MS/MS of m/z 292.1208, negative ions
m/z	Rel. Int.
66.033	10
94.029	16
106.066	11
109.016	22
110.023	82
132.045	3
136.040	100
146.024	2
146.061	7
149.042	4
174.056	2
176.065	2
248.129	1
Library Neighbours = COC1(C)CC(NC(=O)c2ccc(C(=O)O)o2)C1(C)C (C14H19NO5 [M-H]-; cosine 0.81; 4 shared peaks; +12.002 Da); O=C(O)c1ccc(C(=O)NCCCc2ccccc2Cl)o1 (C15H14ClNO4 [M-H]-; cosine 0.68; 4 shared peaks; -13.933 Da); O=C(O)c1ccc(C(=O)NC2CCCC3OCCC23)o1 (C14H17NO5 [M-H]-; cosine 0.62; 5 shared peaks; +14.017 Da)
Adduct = [M-H]-
Formula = C15H19NO5
Rdbe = 7
Smiles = c1cc(C(=O)NC2CC(OCC)C23CCC3)oc1C(=O)O
Instrument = Bruker timsTOF Pro 2
Collision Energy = 40 eV
Ccs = 178.7
